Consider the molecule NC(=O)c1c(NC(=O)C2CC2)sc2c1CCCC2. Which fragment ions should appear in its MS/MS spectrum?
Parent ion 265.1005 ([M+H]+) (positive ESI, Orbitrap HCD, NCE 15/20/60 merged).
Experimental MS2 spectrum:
over 30%: 69.0332 [C4H5O+] 180.0479 [C9H10NOS+] 248.0745 [C13H14NO2S+]
5 to 30%: 220.0796 [C12H14NOS+]
up to 5%: 41.0385 [C3H5+] 152.0528 [C8H10NS+]
